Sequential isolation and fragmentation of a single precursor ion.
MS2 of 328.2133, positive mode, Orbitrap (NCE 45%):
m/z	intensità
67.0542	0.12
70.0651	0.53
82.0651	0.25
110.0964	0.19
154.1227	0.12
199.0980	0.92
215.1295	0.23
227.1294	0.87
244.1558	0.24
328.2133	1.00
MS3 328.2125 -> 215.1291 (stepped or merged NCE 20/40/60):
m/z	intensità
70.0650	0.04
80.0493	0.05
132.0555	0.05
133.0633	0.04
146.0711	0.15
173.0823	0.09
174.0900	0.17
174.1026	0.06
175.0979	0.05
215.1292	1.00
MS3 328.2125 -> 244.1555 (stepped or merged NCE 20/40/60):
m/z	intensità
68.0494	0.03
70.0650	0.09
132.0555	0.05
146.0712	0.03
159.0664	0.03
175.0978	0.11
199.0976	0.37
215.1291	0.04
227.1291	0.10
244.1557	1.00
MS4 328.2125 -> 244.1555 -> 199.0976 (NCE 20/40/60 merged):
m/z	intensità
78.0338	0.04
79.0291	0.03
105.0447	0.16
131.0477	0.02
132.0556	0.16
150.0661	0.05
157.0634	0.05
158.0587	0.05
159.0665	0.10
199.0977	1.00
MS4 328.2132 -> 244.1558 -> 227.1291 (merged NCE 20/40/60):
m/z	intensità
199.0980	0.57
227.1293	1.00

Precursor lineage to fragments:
C18H26N5O+ -(C6H11NO)-> C12H15N4+
C18H26N5O+ -(C5H8O)-> C13H18N5+ -(C2H7N)-> C11H11N4+
C18H26N5O+ -(C5H8O)-> C13H18N5+ -(H3N)-> C13H15N4+
Adduct: [M+H]+. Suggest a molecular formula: C18H25N5O. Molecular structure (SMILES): c1cn2nc(C3CC3)cc2c(NC2CCN(C3CCOCC3)C2)n1.
